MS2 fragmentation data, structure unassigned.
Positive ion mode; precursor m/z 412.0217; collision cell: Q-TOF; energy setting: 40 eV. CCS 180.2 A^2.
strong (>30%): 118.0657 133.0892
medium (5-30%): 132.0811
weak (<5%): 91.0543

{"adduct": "[M+H]+", "formula": "C17H18BrNO4S", "smiles": "COc1cc(S(=O)(=O)N2c3ccccc3CC2C)c(OC)cc1Br", "name": "1-(4-bromo-2,5-dimethoxybenzenesulfonyl)-2-methyl-2,3-dihydro-1H-indole"}
